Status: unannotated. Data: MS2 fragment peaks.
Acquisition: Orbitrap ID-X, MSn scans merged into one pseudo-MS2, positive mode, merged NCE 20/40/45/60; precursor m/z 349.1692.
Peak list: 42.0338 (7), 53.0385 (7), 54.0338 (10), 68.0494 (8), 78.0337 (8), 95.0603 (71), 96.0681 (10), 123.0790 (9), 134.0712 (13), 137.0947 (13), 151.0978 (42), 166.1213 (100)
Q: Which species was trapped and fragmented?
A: [M+H]+
Q: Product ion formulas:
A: 166.1213 C8H14N4+; 151.0978 C7H11N4+; 137.0947 C7H11N3+; 134.0712 C7H8N3+; 123.0790 C6H9N3+
Q: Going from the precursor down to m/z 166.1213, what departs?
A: C9H11O2S
Q: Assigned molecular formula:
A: C17H24N4O2S
Q: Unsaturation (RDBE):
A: 8
Q: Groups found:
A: sulfonamide; benzene ring; pyrimidine
Q: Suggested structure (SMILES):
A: Cc1cc(C)c(S(=O)(=O)Nc2c(C)nc(N(C)C)nc2C)cc1C
